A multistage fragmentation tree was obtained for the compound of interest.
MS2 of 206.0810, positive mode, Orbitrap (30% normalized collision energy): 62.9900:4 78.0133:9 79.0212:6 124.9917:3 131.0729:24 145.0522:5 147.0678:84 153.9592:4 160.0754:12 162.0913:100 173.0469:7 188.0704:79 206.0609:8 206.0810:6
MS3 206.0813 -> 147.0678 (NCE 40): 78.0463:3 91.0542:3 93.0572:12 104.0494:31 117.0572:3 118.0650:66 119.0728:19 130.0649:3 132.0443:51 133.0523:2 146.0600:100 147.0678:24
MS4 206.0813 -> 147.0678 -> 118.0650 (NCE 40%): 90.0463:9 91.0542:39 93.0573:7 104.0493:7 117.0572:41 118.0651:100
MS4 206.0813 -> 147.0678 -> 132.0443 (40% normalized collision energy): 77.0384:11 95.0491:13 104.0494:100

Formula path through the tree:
C11H12NO3+ -(C2H3O2)-> C9H9NO+ -(CHO)-> C8H8N+
C11H12NO3+ -(C2H3O2)-> C9H9NO+ -(CH3)-> C8H6NO+
Adduct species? [M+H]+
Formula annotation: C11H11NO3
Predicted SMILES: COc1ccc2[nH]c(C)c(C(=O)O)c2c1
